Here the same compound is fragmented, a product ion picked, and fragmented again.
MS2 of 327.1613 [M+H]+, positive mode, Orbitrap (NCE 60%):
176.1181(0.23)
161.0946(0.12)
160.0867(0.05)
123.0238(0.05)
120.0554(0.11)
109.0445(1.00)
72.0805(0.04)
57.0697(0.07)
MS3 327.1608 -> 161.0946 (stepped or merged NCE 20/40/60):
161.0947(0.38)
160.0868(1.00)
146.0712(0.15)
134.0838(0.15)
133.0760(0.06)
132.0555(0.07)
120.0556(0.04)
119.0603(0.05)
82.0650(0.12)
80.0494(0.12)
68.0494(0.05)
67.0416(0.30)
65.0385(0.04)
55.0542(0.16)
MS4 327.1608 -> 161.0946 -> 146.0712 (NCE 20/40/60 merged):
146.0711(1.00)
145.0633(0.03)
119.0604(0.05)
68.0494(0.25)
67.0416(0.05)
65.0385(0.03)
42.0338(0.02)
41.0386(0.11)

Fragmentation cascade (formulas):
C18H20FN4O+ -(C9H9FNO)-> C9H11N3+ -(CH3)-> C8H8N3+
Q: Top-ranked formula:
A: C18H19FN4O
Q: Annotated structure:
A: Fc1ccccc1CNC(=O)c1ccc2nc(C(C)(C)C)cn2n1
Q: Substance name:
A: 2-tert-butyl-N-[(2-fluorophenyl)methyl]imidazo[1,2-b]pyridazine-6-carboxamide
